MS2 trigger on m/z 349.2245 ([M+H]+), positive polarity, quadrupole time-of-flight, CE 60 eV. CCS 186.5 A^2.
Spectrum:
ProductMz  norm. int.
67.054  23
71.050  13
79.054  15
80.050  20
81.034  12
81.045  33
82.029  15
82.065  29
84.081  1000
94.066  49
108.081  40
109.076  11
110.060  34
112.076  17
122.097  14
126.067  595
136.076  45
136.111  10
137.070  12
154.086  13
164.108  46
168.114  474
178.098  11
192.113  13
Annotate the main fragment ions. 168.114 C8H14N3O+, 164.108 C10H14NO+, 136.076 C8H10NO+, 126.067 C5H8N3O+, 110.060 C6H8NO+, 108.081 C7H10N+, 94.066 C6H8N+, 84.081 C5H10N+. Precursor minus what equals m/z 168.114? C10H15NO2. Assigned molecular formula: C18H28N4O3. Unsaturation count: 7. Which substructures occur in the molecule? amide; alcohol; piperidine. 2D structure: c1nn(C2CCCN(C(=O)C3(O)CCC3)C2)c(=O)cc1N(C)C(C)C. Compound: 2-[1-(1-hydroxycyclobutanecarbonyl)piperidin-3-yl]-5-[methyl(propan-2-yl)amino]-2,3-dihydropyridazin-3-one.
